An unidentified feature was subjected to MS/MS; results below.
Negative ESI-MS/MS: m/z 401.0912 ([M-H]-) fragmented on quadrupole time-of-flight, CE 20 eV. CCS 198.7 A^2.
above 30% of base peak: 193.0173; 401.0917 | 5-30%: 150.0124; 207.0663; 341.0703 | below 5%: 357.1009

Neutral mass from [M-H]-: 401.0912 + 1.0073 = 402.0985 Da.
Formula: C20H19ClN2O5, +0.6 ppm, RDBE 12 (one of 208 candidates at 10 ppm).
Breaking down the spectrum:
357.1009 C19H18ClN2O3-, loss of carbon dioxide (CO2)
341.0703 C18H14ClN2O3-, loss of acetic acid (C2H4O2)
207.0663 C11H11O4-, loss of C9H7ClN2O
193.0173 C9H6ClN2O-, loss of C11H12O4
150.0124 C8H5ClN-, loss of C12H13NO5
Conclusion: 3-[(3-chloro-1H-indol-2-yl)formamido]-3-(3,4-dimethoxyphenyl)propanoic acid, C20H19ClN2O5, O=C(O)CC(NC(=O)c1[nH]c2ccccc2c1Cl)c1ccc(OC)c(OC)c1.
